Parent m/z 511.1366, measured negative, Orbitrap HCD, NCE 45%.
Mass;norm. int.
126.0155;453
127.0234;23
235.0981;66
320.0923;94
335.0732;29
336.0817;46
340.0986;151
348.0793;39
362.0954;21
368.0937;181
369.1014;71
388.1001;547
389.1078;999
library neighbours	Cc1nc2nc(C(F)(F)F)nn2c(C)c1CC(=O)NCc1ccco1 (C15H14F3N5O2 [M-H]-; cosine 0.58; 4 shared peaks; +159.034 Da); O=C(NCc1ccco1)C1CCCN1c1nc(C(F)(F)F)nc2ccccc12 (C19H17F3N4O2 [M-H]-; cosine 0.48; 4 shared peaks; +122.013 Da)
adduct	[M-H]-
candidate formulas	C24H22F2N6O3S (-0.7 ppm), C14H27ClF2N6O10 (-1.3 ppm), C21H31F2O8PS (-1.3 ppm), C19H34ClN4O4PS2 (-1.7 ppm), C15H30ClN10O2PS2 (+3.5 ppm); 250 CHNOPSFCl formulas within 5 ppm
formula	C24H22F2N6O3S
fragments	126.0155 C6H2F2N-
class	Organooxygen compounds / Carbonyl compounds
smiles	c1nc2[nH]cc(C(=O)c3c(F)ccc(NS(=O)(=O)N(C)CC)c3F)c2cc1-c1cnc(C2CC2)nc1
